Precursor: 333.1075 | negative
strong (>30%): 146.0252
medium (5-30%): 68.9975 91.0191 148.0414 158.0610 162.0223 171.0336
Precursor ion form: [M-H]-. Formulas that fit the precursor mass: C14H17F3N2O4 (+2.2 ppm), C12H22N4O3S2 (+4.3 ppm), C12H17ClF2N6O (+8.2 ppm); 75 CHNOPSFCl formulas within 10 ppm. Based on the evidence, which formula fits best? C14H17F3N2O4. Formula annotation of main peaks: 158.0610 C10H8NO-, 91.0191 C6H3O-, 68.9975 C3HO2-. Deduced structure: Cc1cc(C(=O)N2CCCC(O)(CC(N)=O)C2)c(C(F)(F)F)o1. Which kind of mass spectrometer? Bruker timsTOF Pro 2. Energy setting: 60 eV. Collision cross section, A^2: 168.2.
